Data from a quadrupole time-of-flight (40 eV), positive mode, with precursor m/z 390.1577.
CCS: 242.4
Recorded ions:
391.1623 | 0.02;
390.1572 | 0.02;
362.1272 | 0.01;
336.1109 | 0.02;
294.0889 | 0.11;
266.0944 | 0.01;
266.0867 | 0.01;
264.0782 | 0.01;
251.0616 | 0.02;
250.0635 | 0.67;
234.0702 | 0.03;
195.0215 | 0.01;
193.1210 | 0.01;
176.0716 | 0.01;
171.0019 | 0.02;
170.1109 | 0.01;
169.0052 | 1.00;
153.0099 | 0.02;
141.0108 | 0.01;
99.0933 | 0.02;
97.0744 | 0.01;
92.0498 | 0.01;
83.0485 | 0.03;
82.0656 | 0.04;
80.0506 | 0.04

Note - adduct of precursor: [M+H]+. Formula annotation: C20H24ClN3O3. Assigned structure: O=C(O)c1ccc(Cl)c(CN2CCC(Cc3nc(C4CCC4)no3)CC2)c1.
